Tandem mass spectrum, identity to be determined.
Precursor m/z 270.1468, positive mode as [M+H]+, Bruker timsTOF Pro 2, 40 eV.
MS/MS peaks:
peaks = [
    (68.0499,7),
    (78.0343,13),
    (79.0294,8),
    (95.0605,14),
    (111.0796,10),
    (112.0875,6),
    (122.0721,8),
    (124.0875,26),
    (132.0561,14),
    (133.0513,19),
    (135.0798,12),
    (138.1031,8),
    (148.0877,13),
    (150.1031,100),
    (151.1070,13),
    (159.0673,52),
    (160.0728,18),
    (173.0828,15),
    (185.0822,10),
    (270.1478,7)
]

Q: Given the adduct [M+H]+, what is the neutral mass? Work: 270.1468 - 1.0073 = 269.1395 Da.
Candidate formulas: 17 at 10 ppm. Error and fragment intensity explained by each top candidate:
C10H16FN7O -1.9 ppm, 71%
C13H15N7 +2.3 ppm, 92%
C12H19N3O4 +7.3 ppm, 69%
The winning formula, C13H15N7, shows a +2.3 ppm deviation and RDBE 10.
Diagnostic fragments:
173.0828 C9H9N4+, loss of C4H7N3
159.0673 C8H7N4+, loss of C5H9N3
150.1031 C8H12N3+, loss of C5H4N4
133.0513 C6H5N4+, loss of C7H11N3
124.0875 C6H10N3+, loss of C7H6N4
Bond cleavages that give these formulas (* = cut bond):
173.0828 *CCC(C*)Nc1nccnc1C#N
150.1031 *C1CCc2nc(CC)nn2C1
133.0513 *C(*)Nc1nccnc1C#N
The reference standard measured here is 3-({2-ethyl-5H,6H,7H,8H-[1,2,4]triazolo[1,5-a]pyridin-6-yl}amino)pyrazine-2-carbonitrile, C13H15N7, n1c(CC)nc2n1CC(Nc1nccnc1C#N)CC2.
